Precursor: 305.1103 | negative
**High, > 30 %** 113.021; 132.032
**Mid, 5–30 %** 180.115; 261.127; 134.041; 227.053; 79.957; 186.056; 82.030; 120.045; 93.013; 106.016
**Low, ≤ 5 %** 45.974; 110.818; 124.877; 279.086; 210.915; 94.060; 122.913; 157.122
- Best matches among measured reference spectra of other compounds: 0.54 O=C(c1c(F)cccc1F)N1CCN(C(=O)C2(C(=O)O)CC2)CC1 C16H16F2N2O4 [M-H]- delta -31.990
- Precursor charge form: [M-H]-
- Possible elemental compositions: C16H16F2N2O2 (-1.3 ppm), C8H18ClF3N6O (-2.3 ppm), C11H19F5N2S (-4.4 ppm), C11H19FN4O3S (+4.5 ppm), C14H21F2O3P (-6.7 ppm); 40 CHNOPSFCl formulas within 10 ppm
- What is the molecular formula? C16H16F2N2O2
- MS2 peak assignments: 134.041 C8H5FN-, 132.032 C7H4N2O-, 120.045 C7H6NO-, 113.021 C6H3F2-, 82.030 C4H4NO-
- Detected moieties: amide; benzene ring; aryl fluoride
- Proposed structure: Cc1onc(C2CC2)c1C(=O)NC(C)c1ccc(F)cc1F
- Instrument: Bruker timsTOF Pro 2
- Energy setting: 40 eV
- CCS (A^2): 179.5
